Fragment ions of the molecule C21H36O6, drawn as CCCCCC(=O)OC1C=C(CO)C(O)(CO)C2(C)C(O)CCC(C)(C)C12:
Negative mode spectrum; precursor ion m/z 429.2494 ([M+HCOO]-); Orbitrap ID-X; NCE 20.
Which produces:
115.0759 100 C6H11O2-
383.2415 9
